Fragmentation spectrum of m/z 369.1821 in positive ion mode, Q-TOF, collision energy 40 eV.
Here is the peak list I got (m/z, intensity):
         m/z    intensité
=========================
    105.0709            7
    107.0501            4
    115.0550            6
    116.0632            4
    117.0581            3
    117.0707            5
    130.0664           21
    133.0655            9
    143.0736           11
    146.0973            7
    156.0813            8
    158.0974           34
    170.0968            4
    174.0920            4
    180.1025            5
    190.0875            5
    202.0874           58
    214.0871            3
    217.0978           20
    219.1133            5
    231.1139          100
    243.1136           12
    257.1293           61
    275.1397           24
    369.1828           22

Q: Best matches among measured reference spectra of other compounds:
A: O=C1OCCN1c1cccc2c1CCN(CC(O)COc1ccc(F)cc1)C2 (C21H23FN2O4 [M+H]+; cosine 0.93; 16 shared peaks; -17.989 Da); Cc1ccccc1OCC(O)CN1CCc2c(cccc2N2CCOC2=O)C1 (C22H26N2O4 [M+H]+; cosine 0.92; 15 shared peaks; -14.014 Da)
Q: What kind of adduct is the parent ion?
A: [M+H]+
Q: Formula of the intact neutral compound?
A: C21H24N2O4
Q: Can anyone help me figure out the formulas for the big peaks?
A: 257.1293 C15H17N2O2+, 231.1139 C13H15N2O2+, 202.0874 C12H12NO2+
Q: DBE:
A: 11
Q: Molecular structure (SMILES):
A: O=C1OCCN1c1cccc2c1CCN(CC(O)COc1ccccc1)C2
